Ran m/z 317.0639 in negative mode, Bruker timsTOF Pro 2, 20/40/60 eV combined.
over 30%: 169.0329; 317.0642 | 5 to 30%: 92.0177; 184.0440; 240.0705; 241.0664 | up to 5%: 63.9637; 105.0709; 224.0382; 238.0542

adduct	[M-H]-
formula	C12H18N2O4S2
smiles	CCc1ccccc1S(=O)(=O)NCC(=O)N=S(C)(C)=O
